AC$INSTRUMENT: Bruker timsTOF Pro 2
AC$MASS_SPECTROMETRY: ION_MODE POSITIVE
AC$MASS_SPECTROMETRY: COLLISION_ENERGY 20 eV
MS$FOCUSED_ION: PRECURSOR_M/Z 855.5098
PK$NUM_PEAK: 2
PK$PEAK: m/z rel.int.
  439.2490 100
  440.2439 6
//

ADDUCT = [2M+Na]+
FORMULA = C23H33FN4O2
RDBE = 9
